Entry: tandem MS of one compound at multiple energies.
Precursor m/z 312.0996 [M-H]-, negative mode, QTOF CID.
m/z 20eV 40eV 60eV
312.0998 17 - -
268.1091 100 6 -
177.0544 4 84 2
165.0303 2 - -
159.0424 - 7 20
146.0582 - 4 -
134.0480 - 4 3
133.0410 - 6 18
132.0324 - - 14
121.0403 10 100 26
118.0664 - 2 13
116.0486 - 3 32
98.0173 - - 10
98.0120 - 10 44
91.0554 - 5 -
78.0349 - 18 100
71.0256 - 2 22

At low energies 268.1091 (C15H14N3O2-) dominates the spectrum; 78.0349 (C5H4N-) does so at high energies.
{"fragments": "268.1091 C15H14N3O2-; 133.0410 C7H5N2O-; 121.0403 C6H5N2O-; 118.0664 C8H8N-; 98.0120 C3H2N2O2-; 78.0349 C5H4N-; 71.0256 C2H3N2O-", "formula": "C16H15N3O4", "smiles": "NC(=O)C(Cc1ccccc1)NC(=O)c1ccnc(C(=O)O)c1"}
